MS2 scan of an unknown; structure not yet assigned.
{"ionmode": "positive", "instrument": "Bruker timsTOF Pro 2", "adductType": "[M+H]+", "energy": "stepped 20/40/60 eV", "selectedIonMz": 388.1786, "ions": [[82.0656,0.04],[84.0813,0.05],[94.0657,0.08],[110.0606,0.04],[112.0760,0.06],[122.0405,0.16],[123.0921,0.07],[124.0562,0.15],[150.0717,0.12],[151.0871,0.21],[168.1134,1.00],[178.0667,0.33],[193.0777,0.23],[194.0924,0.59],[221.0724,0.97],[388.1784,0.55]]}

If [M+H]+ is correct, the neutral compound is 388.1786 - 1.0073 = 387.1713 Da.
formula_candidates=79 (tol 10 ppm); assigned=C19H22FN5O3; error=+1.7 ppm; rdbe=11
My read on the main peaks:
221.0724 C11H10FN2O2+, loss of C8H13N3O
194.0924 C9H12N3O2+, loss of C10H11FN2O
193.0777 C10H10FN2O+, loss of C9H13N3O2
178.0667 C10H9FNO+, loss of C9H14N4O2
168.1134 C8H14N3O+, loss of C11H9FN2O2
151.0871 C8H11N2O+, loss of C11H12FN3O2
150.0717 C9H9FN+, loss of C10H14N4O3
124.0562 C7H7FN+, loss of C12H16N4O3
122.0405 C7H5FN+, loss of C12H18N4O3
Each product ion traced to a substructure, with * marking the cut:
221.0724 *C(=O)NC1CCN(c2ccccc2F)C1=O
194.0924 *C(=O)N1CCC(c2nc(C)no2)CC1
193.0777 *NC1CCN(c2ccccc2F)C1=O
178.0667 *C1CCN(c2ccccc2F)C1=O
The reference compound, Cc1noc(C2CCN(C(=O)NC3CCN(c4ccccc4F)C3=O)CC2)n1, has the formula C19H22FN5O3.
